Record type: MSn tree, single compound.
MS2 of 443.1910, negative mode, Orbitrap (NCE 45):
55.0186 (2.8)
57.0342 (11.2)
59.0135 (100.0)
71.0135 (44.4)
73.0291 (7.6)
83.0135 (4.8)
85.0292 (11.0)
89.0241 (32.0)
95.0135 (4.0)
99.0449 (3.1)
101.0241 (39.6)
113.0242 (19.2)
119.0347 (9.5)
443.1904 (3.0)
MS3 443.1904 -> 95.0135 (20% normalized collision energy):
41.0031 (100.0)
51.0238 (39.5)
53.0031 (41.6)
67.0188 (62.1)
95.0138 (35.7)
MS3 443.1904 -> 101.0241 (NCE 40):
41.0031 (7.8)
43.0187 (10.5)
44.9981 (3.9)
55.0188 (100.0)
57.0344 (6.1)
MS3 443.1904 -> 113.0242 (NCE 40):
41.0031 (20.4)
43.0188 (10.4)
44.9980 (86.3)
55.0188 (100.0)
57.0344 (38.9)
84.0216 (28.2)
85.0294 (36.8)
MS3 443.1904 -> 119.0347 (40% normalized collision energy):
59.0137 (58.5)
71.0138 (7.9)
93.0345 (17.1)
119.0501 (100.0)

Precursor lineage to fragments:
C21H31O10- -(C16H28O8)-> C5H3O2-
C21H31O10- -(C17H26O7)-> C4H5O3-
C21H31O10- -(C16H26O7)-> C5H5O3-
C21H31O10- -(C17H24O6)-> C4H7O4-
1. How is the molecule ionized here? [M-H]-
2. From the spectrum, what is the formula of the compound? C21H32O10
3. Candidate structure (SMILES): CC(C=CC1(O)C2(C)COC1(C)CC(OC1OC(CO)C(O)C(O)C1O)C2)=CC(=O)O
